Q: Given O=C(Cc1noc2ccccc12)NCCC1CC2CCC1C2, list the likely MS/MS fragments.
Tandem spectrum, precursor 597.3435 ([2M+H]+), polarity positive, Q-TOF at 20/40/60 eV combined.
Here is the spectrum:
79.055 [2] [C6H7+]  81.069 [8] [C6H9+]  123.117 [3] [C9H15+]  140.145 [13] [C9H18N+]  299.176 [100] [C18H23N2O2+]
